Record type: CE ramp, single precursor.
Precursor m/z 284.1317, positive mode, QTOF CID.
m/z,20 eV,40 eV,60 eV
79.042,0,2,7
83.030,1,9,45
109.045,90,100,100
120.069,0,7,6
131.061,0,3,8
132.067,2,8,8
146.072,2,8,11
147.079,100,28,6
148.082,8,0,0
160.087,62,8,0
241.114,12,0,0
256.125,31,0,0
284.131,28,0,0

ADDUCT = [M+H]+
FORMULA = C15H14FN5
SMILES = Cc1nnnn1-c1cccc(NCc2ccccc2F)c1
NAME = N-[(2-fluorophenyl)methyl]-3-(5-methyl-1H-1,2,3,4-tetrazol-1-yl)aniline
